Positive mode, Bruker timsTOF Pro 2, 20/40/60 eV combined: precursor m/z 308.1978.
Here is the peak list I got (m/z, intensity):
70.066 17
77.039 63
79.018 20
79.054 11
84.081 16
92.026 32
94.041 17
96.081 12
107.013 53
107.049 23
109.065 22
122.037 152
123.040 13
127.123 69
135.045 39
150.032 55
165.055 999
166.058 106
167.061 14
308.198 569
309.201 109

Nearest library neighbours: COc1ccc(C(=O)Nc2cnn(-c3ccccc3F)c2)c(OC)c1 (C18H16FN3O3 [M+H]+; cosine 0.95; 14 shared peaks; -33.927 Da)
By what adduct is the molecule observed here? [M+H]+
Possible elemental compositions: C13H26FN3O4 (-0.7 ppm), C9H25N9OS (+0.8 ppm), C16H25N3O3 (+3.0 ppm), C14H22FN7 (-5.0 ppm); 14 CHNOPSFCl formulas within 10 ppm
What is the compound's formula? C16H25N3O3
Index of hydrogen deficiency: 6
Enter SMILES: c1(OC)ccc(C(=O)NCC2CN(C)CCN2C)c(OC)c1
